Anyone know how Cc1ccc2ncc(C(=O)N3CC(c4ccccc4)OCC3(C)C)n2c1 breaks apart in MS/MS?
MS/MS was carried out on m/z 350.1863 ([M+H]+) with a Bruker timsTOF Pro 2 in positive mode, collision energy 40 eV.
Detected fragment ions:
mz_array = { 92.050, 128.050, 132.069, 133.077, 146.061, 158.072, 159.056, 159.080, 161.071, 175.075, 187.075, 222.116, 235.122, 251.118, 261.102, 278.129, 294.124, 350.187 };
intensity_array = { 0.03, 0.04, 0.22, 0.27, 0.02, 0.05, 0.12, 0.05, 0.03, 0.02, 0.14, 0.06, 0.03, 0.06, 0.02, 1.00, 0.12, 0.41 };
ann = ["C6H6N+", "C9H6N+", "C8H8N2+", "C8H9N2+", "C9H8NO+", "C9H8N3+", "C9H7N2O+", "C11H11O+", "C9H9N2O+", "", "C12H11O2+", "", "", "", "C17H13N2O+", "C17H16N3O+", "C17H16N3O2+", "C21H24N3O2+"]
CCS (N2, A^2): 184.8
